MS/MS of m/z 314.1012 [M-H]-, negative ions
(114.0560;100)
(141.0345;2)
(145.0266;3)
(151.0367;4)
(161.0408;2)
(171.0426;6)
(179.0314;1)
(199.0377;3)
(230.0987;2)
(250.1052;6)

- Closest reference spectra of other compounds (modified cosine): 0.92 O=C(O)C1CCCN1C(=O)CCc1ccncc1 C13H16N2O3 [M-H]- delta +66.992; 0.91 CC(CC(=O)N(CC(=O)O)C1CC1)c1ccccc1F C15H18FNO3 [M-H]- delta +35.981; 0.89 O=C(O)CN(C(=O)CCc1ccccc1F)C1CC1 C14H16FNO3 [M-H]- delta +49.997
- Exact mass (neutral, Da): 315.1082
- Which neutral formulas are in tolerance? C15H16F3NO3 (+0.8 ppm), C13H18F5NS (+1.5 ppm), C13H13N7O3 (+1.6 ppm), C18H18FNOS (-2.7 ppm); 47 CHNOPSFCl formulas within 10 ppm
- Give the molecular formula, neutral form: C15H16F3NO3
- Fragment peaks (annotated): 250.1052 C14H14F2NO-, 171.0426 C9H6F3-, 151.0367 C9H5F2-, 114.0560 C5H8NO2-
- 2D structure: O=C(O)C1CCCN1C(=O)CCc1ccc(C(F)(F)F)cc1
- Instrument: Bruker timsTOF Pro 2
- Which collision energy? 40 eV
- Collision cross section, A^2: 170.9
